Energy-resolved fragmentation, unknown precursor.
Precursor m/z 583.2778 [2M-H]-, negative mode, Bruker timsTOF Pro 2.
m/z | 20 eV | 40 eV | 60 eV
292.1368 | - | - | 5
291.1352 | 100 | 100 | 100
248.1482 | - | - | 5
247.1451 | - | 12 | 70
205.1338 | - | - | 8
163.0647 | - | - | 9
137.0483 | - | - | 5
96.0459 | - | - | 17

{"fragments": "291.1352 C15H19N2O4-, 247.1451 C14H19N2O2-, 96.0459 C5H6NO-", "formula": "C15H20N2O4", "smiles": "Cc1noc(C)c1C(=O)N1CCC(C(=O)O)C2CCCC21"}
